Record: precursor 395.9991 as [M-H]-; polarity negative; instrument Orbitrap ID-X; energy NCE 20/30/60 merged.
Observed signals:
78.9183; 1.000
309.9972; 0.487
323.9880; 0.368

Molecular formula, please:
C18H12BrN3O3
Which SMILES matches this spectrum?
C1(=NOC(C)=O)C(c2c(O)[nH]c3cc(Br)ccc23)=Nc2ccccc21
What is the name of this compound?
BIO-Acetoxime
